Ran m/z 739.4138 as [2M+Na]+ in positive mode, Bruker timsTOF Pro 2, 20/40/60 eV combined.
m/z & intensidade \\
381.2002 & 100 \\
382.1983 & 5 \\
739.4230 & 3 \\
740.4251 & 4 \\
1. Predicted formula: C18H26N6O2
